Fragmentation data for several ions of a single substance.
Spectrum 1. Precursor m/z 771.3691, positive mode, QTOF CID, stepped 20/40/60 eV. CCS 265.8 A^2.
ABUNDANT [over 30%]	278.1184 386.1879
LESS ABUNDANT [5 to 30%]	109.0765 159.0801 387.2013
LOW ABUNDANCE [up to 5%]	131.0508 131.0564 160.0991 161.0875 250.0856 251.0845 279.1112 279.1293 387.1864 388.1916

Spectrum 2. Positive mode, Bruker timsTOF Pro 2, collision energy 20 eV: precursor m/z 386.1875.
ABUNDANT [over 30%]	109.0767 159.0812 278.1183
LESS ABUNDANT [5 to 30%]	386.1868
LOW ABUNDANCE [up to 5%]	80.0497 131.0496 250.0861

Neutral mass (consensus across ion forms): 385.1809 from 771.3691 as [2M+H]+, 385.1802 from 386.1875 as [M+H]+
Based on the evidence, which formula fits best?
C24H23N3O2
Give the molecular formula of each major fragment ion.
from the [2M+H]+ precursor, 386.1879 C24H24N3O2+; 278.1184 C18H16NO2+; 159.0801 C11H11O+; 109.0765 C6H9N2+
What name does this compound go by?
4-cyclobutyl-N-(2-{[(pyridin-3-yl)methyl]carbamoyl}phenyl)benzamide
In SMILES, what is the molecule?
O=C(Nc1ccccc1C(=O)NCc1cccnc1)c1ccc(C2CCC2)cc1
